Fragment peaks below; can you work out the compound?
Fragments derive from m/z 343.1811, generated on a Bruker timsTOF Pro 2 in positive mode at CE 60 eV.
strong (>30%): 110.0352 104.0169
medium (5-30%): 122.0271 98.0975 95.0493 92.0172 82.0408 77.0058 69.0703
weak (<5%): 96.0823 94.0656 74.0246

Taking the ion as [M+H]+, the neutral mass is 343.1811 - 1.0073 = 342.1738 Da.
10 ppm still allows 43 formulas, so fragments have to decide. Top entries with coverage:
C13H20F2N8O +3.0 ppm, 99%
C15H26N4O3S +3.7 ppm, 100%
C17H24F2N2O3 -4.9 ppm, 100%
Coverage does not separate C15H26N4O3S from C17H24F2N2O3; the formula is C15H26N4O3S (+3.7 ppm, RDBE 5).
Explaining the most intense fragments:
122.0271 C3H8NO2S+, loss of C12H19N3O
110.0352 C4H4N3O+, loss of C11H23NO2S
104.0169 C3H6NOS+, loss of C12H21N3O2
98.0975 C6H12N+, loss of C9H15N3O3S
95.0493 C6H7O+, loss of C9H20N4O2S
82.0408 C3H4N3+, loss of C12H23NO3S
77.0058 C2H5OS+, loss of C13H22N4O2
Likely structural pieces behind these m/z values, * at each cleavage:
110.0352 *C(=O)Nc1cnn(*)c1
82.0408 *Nc1cnn(*)c1
The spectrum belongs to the C15H26N4O3S compound CC(C)(C)n1cc(NC(=O)N2CCC(C)(C)S(=O)(=O)CC2)cn1.
